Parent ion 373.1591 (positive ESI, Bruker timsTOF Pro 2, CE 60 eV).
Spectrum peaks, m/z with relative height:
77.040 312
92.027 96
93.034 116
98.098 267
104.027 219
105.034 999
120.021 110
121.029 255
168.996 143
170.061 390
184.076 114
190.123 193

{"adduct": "[M+H]+", "neutral_mass": "372.1508", "fragments": "168.996 C7H5O3S+, 105.034 C7H5O+, 104.027 C7H4O+, 98.098 C6H12N+, 77.040 C6H5+", "formula": "C20H24N2O3S", "rdbe": "10", "groups": "amide; sulfonamide; benzene ring", "smiles": "Cc1ccccc1NC(=O)c1cccc(S(=O)(=O)N2CCCCCC2)c1"}
